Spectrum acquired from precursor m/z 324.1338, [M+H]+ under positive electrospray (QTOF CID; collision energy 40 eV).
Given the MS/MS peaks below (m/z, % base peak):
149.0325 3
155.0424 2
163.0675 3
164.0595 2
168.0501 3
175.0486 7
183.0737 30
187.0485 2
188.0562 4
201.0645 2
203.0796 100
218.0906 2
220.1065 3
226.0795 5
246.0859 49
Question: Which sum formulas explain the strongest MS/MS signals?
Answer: 203.0796 C9H10F3N2+
Question: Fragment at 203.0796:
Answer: C9H10F3N2+
Question: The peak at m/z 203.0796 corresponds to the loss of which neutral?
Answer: C4H8FNO2
Question: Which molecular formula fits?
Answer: C13H17F4N3O2
Question: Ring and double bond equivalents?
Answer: 5
Question: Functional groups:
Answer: carbamate; piperidine; imidazole; trifluoromethyl
Question: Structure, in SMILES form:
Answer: O=C(OCCCF)N1CCC(c2ncc(C(F)(F)F)[nH]2)CC1
